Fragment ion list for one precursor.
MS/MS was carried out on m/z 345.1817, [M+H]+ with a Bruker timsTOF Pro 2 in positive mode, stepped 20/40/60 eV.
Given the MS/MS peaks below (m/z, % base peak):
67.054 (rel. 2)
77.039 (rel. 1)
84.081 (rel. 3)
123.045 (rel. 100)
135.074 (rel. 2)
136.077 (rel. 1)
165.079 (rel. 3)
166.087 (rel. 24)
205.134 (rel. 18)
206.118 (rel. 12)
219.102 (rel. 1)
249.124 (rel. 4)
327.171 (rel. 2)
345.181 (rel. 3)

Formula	C19H24N2O4
Smiles	C1(N(CCNC(=O)c2oc(C)cc2C)C(=O)c2oc(C)cc2C)CC1
